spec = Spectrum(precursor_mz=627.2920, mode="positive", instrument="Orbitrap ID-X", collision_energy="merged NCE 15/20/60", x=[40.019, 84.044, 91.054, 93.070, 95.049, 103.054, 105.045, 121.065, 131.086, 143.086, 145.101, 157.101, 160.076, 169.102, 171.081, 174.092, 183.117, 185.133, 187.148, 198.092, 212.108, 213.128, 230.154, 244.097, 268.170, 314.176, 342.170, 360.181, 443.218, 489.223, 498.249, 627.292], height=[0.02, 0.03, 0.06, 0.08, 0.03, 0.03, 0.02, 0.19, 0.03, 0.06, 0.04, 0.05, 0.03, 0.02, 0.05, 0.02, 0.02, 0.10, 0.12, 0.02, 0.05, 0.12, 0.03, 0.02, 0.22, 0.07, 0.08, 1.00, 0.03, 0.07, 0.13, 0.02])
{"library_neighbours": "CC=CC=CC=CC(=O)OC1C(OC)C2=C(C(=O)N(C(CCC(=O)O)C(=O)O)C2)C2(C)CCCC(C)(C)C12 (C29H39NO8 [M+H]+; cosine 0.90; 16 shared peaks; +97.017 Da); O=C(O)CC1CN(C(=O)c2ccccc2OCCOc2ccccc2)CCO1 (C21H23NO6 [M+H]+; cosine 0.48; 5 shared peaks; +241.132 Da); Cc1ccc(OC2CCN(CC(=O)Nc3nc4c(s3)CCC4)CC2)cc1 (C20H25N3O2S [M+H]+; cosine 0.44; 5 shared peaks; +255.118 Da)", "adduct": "[M+H-H2O]+", "formula": "C33H44N2O11", "fragments": "498.249 C28H36NO7+; 360.181 C20H26NO5+; 213.128 C15H17O+; 187.148 C14H19+; 121.065 C8H9O+", "neutral_losses": "C5H7NO3 (pyroglutamic acid) to 498.249", "class": "Pentacarboxylic acids and derivatives", "smiles": "OC(=O)CCC(NC1C2=C(C(=O)N(C(CCC(=O)O)C(=O)O)C2)C2(C)CCCC(C)(C)C2C1OC(=O)C=CC=CC=CC)C(=O)O"}
